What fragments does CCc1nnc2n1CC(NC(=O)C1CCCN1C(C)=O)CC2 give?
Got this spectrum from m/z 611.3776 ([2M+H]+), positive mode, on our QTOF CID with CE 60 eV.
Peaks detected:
m/z       I(rel)    ion
-----------------------------
306.1931  100       C15H24N5O2+
112.0767  45        C6H10NO+
70.0661   10        C4H8N+
264.1815  7         C13H22N5O+
150.1033  4         C8H12N3+
140.0730  3
